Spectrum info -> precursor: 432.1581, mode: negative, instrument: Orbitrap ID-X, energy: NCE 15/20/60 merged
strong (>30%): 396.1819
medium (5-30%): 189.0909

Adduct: [M+Cl]-
Candidate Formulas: C23H27NO5 (-0.6 ppm), C16H29F6NOS (+3.3 ppm), C24H23N5O (-3.9 ppm); 35 CHNOPSFCl formulas within 5 ppm
Formula: C23H27NO5
Fragments: 396.1819 C23H26NO5-
Smiles: c1(OC)ccc(C2(C(=O)Nc3ccc(C(=O)OCC)cc3)CCCC2)cc1OC
